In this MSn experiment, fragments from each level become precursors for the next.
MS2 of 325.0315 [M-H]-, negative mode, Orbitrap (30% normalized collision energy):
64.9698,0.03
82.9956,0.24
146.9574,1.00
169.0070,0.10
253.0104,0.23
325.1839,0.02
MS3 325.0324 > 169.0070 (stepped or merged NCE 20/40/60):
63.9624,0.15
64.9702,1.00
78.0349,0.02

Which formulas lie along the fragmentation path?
C13H13N2O4S2- -(C7H8O2S)-> C6H5N2O2S-
Anyone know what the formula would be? C13H14N2O4S2. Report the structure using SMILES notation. CC(C(=O)O)N(Cc1cccnc1)S(=O)(=O)c1ccsc1.
